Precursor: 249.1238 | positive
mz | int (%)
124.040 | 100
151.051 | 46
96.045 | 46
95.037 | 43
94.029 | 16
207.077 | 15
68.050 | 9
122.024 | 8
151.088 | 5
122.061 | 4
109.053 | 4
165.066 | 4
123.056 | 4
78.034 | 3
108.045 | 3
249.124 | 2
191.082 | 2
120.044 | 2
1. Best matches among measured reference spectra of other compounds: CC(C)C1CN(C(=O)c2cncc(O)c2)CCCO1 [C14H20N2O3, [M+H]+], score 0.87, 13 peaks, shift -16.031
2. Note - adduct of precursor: [M+H]+
3. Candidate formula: C13H16N2O3
4. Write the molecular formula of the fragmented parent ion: C13H17N2O3+
5. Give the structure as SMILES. C=CCOC1CCN(C(=O)c2cncc(O)c2)C1
6. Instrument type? Bruker timsTOF Pro 2
7. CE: 40 eV
8. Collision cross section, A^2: 162.8
